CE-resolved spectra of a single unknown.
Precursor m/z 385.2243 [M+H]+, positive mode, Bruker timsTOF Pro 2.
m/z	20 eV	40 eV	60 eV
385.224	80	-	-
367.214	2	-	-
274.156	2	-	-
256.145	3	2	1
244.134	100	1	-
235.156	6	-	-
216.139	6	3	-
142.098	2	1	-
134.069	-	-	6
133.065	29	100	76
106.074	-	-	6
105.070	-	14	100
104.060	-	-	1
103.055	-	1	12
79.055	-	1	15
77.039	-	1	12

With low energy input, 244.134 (C15H18NO2+) is the prominent product ion; with high energy input, 105.070 (C8H9+) is.
Can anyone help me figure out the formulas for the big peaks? 244.134 C15H18NO2+; 133.065 C9H9O+; 105.070 C8H9+; 103.055 C8H7+; 79.055 C6H7+; 77.039 C6H5+
Predicted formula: C21H28N4O3
Proposed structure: COCCn1ccc(NC(=O)C2CCCN(C(=O)c3cc(C)cc(C)c3)C2)n1
What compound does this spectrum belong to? 1-(3,5-dimethylbenzoyl)-N-[1-(2-methoxyethyl)-1H-pyrazol-3-yl]piperidine-3-carboxamide
